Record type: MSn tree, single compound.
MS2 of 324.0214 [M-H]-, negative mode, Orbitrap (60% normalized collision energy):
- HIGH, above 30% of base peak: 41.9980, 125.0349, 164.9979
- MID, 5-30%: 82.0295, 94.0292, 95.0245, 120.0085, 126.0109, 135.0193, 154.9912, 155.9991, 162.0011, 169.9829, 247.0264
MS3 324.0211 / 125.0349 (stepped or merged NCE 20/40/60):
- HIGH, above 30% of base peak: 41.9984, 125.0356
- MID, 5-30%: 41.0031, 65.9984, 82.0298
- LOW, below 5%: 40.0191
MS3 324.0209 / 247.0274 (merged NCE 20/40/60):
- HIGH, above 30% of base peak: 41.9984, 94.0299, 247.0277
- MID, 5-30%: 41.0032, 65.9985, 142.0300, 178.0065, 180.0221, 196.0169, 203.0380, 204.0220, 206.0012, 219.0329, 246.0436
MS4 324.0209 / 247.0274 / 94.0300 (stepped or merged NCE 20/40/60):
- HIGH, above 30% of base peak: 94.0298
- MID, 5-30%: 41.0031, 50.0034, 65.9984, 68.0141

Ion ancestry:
C13H11ClN3O3S-, minus C8H6ClNOS gives C5H5N2O2-
1. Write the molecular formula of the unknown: C13H12ClN3O3S
2. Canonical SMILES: O=C(CSCc1cc(=O)[nH]c(=O)[nH]1)Nc1ccc(Cl)cc1
